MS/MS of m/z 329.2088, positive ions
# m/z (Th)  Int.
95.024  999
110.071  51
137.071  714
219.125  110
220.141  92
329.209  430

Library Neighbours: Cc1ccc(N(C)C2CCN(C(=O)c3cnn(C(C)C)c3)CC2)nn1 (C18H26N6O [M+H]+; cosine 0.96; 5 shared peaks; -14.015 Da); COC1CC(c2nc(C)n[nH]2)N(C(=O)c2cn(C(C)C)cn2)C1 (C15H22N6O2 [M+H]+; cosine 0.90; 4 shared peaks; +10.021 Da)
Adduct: [M+H]+
Candidate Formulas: C9H26ClFN10 (+0.2 ppm), C17H24N6O (+1.1 ppm), C12H24F4N6 (+5.1 ppm), C21H28O3 (-7.1 ppm), C9H25FN8O4 (+9.9 ppm); 26 CHNOPSFCl formulas within 10 ppm
Formula: C17H24N6O
Precursor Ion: C17H25N6O+
Smiles: CC(C)n1cc(C(=O)N2CCC(N(C)c3cccnn3)CC2)cn1
Instrument: Bruker timsTOF Pro 2
Collision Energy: 20/40/60 eV combined
Ccs: 183.6
